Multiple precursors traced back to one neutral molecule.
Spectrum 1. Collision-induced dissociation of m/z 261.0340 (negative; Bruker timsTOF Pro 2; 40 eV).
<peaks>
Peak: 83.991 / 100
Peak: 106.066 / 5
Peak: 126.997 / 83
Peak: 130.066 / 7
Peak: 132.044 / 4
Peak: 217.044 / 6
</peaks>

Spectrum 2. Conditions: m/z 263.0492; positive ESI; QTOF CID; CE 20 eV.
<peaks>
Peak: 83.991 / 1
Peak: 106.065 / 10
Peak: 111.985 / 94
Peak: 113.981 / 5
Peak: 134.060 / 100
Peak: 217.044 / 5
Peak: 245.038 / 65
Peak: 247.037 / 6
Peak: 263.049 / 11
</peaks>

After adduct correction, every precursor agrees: 262.0413 from 261.0340 as [M-H]-; 262.0419 from 263.0492 as [M+H]+.
Which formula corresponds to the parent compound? C12H10N2O3S
Main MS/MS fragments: from the [M-H]- precursor, 217.044 C11H9N2OS-, 132.044 C8H6NO-, 126.997 C4H3N2OS-, 106.066 C7H8N-, 83.991 C3H2NS-
Identity: 2-methyl-5-(1,3-thiazole-4-amido)benzoic acid
SMILES: Cc1ccc(NC(=O)c2cscn2)cc1C(=O)O
